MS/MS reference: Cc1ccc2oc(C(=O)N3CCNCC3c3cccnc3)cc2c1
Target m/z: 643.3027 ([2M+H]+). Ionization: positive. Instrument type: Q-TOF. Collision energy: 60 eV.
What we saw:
94.0672=172 [C6H8N+]
106.0642=124
147.0934=380 [C9H11N2+]
159.0454=376 [C10H7O2+]
161.0970=137
202.0765=79
202.0875=458 [C12H12NO2+]
224.1072=90
243.1135=59
293.1266=157
322.1564=999
